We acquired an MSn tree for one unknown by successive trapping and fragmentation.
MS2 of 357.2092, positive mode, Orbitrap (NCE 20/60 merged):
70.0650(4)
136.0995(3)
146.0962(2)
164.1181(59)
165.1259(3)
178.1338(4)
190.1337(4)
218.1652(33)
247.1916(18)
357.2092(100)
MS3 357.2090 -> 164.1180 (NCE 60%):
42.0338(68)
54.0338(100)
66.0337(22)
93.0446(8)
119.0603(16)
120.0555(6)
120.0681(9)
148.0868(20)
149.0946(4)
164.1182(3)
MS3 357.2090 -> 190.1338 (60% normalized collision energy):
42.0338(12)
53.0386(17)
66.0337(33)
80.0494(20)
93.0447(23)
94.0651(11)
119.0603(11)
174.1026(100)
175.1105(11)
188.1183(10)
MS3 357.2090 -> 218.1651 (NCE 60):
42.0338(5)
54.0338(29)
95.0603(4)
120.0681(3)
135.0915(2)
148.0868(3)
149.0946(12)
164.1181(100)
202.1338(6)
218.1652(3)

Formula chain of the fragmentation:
C17H27F2N4O2+ -(C8H13F2NO2)-> C9H14N3+
C17H27F2N4O2+ -(C6H11F2NO2)-> C11H16N3+
C17H27F2N4O2+ -(C4H7F2NO2)-> C13H20N3+
Ion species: [M+H]+. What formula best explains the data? C17H26F2N4O2. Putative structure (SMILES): n1c(N2CCC(N(C)C(=O)COC(F)F)CC2)cc(C)nc1C(C)C.
